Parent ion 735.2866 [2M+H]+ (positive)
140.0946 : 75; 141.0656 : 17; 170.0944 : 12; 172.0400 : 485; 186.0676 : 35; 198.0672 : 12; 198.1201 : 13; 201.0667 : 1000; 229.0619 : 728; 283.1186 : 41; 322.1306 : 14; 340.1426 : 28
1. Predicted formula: C17H17N7O3
2. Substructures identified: amide; benzene ring; pyridine; pyrrolidine
3. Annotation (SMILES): n1[nH]nnc1C1CCN(C(=O)CNC(=O)c2cnc3ccccc3c2O)C1
4. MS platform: Bruker timsTOF Pro 2
5. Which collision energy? 60 eV
6. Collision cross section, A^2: 235.9
